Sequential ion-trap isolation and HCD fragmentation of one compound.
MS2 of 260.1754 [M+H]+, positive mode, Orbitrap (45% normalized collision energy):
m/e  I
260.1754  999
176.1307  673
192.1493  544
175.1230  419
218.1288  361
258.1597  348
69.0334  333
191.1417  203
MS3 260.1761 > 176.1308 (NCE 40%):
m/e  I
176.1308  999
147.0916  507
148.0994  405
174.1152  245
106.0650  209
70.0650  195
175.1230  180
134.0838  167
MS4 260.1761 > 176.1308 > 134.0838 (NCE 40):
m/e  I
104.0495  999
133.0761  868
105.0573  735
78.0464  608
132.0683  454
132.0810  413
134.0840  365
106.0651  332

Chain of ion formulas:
C15H22N3O+ -(C4H6NO)-> C11H16N2+ -(C3H6)-> C8H10N2+
FORMULA: C15H21N3O
SMILES: Cc1cc(CNC(=O)C2CC2)cc(N2CCCC2)n1
